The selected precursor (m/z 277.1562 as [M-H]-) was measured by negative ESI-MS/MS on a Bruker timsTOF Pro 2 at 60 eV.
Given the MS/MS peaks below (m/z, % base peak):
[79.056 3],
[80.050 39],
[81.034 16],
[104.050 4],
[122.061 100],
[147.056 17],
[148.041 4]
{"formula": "C15H22N2O3", "smiles": "O=C(NCC(O)C1CCCC1)c1c(C)cc(C)[nH]c1=O"}
